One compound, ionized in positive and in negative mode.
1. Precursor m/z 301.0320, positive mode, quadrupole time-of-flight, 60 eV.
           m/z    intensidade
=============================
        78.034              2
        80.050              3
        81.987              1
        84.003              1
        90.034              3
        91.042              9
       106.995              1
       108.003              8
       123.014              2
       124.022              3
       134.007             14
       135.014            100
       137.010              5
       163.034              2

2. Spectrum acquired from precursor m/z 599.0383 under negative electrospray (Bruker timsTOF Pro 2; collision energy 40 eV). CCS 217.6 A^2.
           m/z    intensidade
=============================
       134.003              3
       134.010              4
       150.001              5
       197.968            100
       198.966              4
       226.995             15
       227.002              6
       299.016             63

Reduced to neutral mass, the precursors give 300.0247 from 301.0320 as [M+H]+; 300.0228 from 599.0383 as [2M-H]-.
1. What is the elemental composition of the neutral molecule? C11H12N2O4S2
2. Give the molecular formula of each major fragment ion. from the [2M-H]- precursor, 299.016 C11H11N2O4S2-, 226.995 C8H7N2O2S2-, 197.968 C7H4NO2S2-
3. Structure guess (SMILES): CC(C(=O)O)N(C)S(=O)(=O)c1cnc2ccsc2c1
